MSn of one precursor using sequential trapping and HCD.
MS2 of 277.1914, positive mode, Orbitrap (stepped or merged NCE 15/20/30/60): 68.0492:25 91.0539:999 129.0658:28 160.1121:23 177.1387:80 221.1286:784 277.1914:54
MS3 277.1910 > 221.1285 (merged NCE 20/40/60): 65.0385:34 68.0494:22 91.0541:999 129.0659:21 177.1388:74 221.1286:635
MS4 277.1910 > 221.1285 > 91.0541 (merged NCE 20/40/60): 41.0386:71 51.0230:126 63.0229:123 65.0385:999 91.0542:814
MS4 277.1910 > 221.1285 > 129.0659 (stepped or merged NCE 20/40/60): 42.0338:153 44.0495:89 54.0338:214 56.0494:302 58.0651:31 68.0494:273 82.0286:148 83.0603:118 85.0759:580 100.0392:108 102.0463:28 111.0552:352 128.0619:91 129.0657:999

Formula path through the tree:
C16H25N2O2+ -(C4H8)-> C12H17N2O2+ -(C5H10N2O2)-> C7H7+
C16H25N2O2+ -(C4H8)-> C12H17N2O2+ -(C7H8)-> C5H9N2O2+
{"adduct": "[M+H]+", "formula": "C16H24N2O2", "smiles": "CC(C)(C)OC(=O)NC1CCN(Cc2ccccc2)C1"}
